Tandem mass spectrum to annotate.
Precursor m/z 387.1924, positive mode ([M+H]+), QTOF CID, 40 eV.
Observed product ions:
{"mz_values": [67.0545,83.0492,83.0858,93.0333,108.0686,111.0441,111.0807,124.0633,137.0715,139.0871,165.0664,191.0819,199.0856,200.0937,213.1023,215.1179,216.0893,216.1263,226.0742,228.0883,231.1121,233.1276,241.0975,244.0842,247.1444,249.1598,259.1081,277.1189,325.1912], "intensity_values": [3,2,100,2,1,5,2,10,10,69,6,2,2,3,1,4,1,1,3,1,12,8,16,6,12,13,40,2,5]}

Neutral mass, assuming [M+H]+: 387.1924 - 1.0073 = 386.1851 Da.
How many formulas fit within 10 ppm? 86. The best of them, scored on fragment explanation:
C21H26N2O5 +2.5 ppm, 99%
C19H31FN2OS2 -2.7 ppm, 94%
C19H23FN6O2 -4.0 ppm, 100%
C10H25F2N10O2P -4.2 ppm, 95%
C16H27ClN6O3 +4.7 ppm, 95%
Equal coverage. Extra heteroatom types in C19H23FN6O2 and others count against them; C21H26N2O5 stands (+2.5 ppm, RDBE 10).
Subformula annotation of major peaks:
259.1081 C14H15N2O3+, loss of C7H12O2
249.1598 C14H21N2O2+, loss of C7H6O3
247.1444 C14H19N2O2+, loss of C7H8O3
241.0975 C14H13N2O2+, loss of C7H14O3
231.1121 C13H15N2O2+, loss of C8H12O3
139.0871 C7H11N2O+, loss of C14H16O4
83.0858 C6H11+, loss of C15H16N2O5
Interpreted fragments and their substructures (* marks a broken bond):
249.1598 *Nc1ccc(OC)c(NC(=O)C2CCCCC2)c1
247.1444 *Nc1ccc(OC)c(NC(=O)C2CCCCC2)c1
241.0975 *C(=O)Nc1ccc(*)c(NC(=O)C2CCCCC2)c1
139.0871 *Nc1ccc(OC)c(N*)c1
Spectrum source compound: COc1ccc(NC(=O)C2(C(=O)O)CC=CC2)cc1NC(=O)C1CCCCC1, C21H26N2O5.
